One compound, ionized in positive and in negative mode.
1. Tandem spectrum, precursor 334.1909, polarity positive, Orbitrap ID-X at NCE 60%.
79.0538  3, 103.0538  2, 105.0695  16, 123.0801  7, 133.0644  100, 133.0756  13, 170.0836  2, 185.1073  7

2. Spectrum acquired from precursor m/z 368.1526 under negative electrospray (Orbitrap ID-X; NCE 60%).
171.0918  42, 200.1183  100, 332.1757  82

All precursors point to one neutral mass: 333.1836 from 334.1909 as [M+H]+, 333.1832 from 368.1526 as [M+Cl]-.
{"formula": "C21H23N3O", "fragments": "from the [M+Cl]- precursor, 332.1757 C21H22N3O-; 200.1183 C12H14N3-; 171.0918 C11H11N2-", "smiles": "Cc1ccc(C(=O)N2CCCC(c3nc4ccccc4[nH]3)C2)cc1C"}
